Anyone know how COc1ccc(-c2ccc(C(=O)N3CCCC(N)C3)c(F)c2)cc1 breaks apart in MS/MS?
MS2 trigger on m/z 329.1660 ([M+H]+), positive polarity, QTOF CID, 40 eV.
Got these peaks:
170.0530   0.02, 186.0483   0.07, 201.0717   0.10, 214.0433   0.03, 229.0670   1.00
